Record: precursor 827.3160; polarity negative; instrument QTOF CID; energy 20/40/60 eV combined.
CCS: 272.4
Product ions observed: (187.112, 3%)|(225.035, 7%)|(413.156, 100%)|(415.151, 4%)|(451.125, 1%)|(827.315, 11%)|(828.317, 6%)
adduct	[2M-H]-
formula	C22H26N2O4S
smiles	CC(NC(=O)C1CC12CC(C)(C)Oc1ccccc12)c1cccc(S(N)(=O)=O)c1
